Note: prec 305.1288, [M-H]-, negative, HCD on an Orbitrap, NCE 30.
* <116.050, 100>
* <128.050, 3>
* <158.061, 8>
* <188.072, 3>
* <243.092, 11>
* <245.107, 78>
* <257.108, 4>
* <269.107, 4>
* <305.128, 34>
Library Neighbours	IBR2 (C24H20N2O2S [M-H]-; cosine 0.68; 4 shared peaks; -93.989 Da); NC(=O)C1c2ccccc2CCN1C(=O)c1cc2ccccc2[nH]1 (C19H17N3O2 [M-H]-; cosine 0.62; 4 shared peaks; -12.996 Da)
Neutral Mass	306.1368
Candidate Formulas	C9H16F2N8O2 (-1.1 ppm), C11H19F5N2O2 (-1.9 ppm), C19H18N2O2 (-2.5 ppm), C13H23ClF4O (-4.2 ppm); 16 CHNOPSFCl formulas within 5 ppm
Formula	C19H18N2O2
Precursor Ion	C19H17N2O2-
Rdbe	12
Name	Fusarindole B
Smiles	OCC(O)C(c1c[nH]c2ccccc12)c1c[nH]c2ccccc12
